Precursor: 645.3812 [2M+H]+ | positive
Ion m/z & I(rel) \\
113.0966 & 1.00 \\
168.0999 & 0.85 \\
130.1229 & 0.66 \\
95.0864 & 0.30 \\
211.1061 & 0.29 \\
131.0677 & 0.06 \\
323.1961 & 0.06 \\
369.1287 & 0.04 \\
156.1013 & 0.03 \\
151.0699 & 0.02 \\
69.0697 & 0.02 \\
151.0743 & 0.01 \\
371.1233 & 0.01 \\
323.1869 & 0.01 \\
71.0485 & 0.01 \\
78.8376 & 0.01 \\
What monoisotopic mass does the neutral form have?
322.1868
What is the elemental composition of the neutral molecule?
C15H25F3N2O2
Precursor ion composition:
C30H51F6N4O4+
Molecular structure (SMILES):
CC(NC(=O)NC1CCCC(C(F)(F)F)C1)C1CCOCC1
MS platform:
Bruker timsTOF Pro 2
CE:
60 eV
Collision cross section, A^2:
251.4
